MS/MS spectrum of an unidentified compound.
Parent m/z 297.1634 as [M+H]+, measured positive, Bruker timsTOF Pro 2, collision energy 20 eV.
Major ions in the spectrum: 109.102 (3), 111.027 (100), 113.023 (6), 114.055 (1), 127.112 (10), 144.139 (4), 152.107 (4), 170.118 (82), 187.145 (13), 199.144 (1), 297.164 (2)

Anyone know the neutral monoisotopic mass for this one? 296.1558. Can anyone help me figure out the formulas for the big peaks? 187.145 C9H19N2O2+; 170.118 C9H16NO2+; 111.027 C6H7S+. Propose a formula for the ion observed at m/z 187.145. C9H19N2O2+. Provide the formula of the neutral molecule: C15H24N2O2S. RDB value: 5. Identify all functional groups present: urea, thiophene. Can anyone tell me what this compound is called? 3-[(5-methylthiophen-2-yl)methyl]-1-[3-(oxan-2-yl)propyl]urea. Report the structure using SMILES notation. Cc1ccc(CNC(=O)NCCCC2CCCCO2)s1.
